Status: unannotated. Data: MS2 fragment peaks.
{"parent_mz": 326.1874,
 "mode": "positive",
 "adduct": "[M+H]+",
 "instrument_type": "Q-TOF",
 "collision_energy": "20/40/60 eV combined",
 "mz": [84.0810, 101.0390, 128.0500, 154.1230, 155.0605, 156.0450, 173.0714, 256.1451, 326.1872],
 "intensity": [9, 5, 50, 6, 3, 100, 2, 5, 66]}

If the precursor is [M+H]+, then M = 326.1874 - 1.0073 = 325.1801 Da.
Exam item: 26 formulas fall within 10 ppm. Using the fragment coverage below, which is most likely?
C10H25FN7O2P +3.0 ppm, 94%
C19H23N3O2 +3.4 ppm, 100%
C9H21F2N9O2 +4.6 ppm, 69%
C14H24ClN7 +6.0 ppm, 68%
The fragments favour C19H23N3O2 (+3.4 ppm; RDBE 10).
Taking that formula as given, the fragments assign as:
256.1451 C15H18N3O+, loss of C4H6O
156.0450 C10H6NO+, loss of C9H18N2O
154.1230 C9H16NO+, loss of C10H8N2O
128.0500 C9H6N+, loss of C10H18N2O2
84.0810 C5H10N+, loss of C14H14N2O2; tetrahydropyridinium (piperidine type)
So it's CC(C)C(=O)N1CCC(NC(=O)c2cccc3cccnc23)CC1, which fits C19H23N3O2.
